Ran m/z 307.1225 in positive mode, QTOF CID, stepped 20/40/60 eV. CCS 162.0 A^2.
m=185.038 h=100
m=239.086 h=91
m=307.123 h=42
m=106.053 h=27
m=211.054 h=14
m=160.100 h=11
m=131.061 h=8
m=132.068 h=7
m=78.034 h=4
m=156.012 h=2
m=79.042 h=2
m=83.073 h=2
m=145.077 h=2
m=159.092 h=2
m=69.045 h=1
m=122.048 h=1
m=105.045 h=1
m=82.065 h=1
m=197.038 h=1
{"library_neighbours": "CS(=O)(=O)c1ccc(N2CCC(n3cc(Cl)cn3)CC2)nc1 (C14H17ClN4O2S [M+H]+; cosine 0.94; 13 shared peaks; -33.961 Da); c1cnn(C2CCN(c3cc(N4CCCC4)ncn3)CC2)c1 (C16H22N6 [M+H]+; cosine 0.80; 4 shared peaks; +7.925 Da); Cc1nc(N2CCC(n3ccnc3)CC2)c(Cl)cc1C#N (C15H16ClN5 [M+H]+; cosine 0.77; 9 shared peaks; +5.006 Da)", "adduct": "[M+H]+", "candidate_formulas": "C15H24Cl2O2 (-0.4 ppm), C14H18N4O2S (+0.6 ppm), C10H20F2O8 (+8.5 ppm), C14H23FO2S2 (+9.4 ppm), C8H18ClF3N6O (-10.0 ppm); 43 CHNOPSFCl formulas within 10 ppm", "formula": "C14H18N4O2S", "fragments": "239.086 C11H15N2O2S+; 211.054 C9H11N2O2S+; 185.038 C7H9N2O2S+; 160.100 C10H12N2+; 132.068 C8H8N2+; 131.061 C8H7N2+; 106.053 C6H6N2+; 78.034 C5H4N+", "smiles": "CS(=O)(=O)c1ccc(N2CCC(n3ccnc3)CC2)nc1"}
